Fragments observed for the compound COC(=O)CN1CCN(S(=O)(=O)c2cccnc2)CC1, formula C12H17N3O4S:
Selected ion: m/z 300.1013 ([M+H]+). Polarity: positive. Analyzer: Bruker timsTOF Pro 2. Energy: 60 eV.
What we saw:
Ion m/z  norm. int.  annotation
68.050  47  C4H6N+
70.065  401  C4H8N+
83.061  113  C4H7N2+
84.068  205  C4H8N2+
88.076  104  C4H10NO+
95.062  37  C5H7N2+
96.068  25  C5H8N2+
97.076  125  C5H9N2+
99.092  999  C5H11N2+
116.072  121  C5H10NO2+
